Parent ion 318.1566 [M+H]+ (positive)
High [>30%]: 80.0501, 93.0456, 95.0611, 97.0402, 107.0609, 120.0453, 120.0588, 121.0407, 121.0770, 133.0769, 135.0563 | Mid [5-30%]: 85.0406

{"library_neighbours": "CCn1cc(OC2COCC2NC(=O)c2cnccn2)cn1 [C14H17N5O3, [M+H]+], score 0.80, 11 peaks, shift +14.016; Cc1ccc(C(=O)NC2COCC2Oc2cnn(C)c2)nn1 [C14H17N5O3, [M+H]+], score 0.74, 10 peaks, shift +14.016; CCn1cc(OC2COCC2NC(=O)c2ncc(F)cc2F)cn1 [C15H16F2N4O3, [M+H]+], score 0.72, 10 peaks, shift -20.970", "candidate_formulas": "C15H19N5O3 (+1.7 ppm), C13H16FN9 (-6.1 ppm), C10H17F2N9O (-9.7 ppm); 31 CHNOPSFCl formulas within 10 ppm", "formula": "C15H19N5O3", "smiles": "CCn1cc(OC2COCC2NC(=O)c2ccc(C)nn2)cn1", "instrument": "Bruker timsTOF Pro 2", "collision_energy": "60 eV", "ccs": "172.4"}
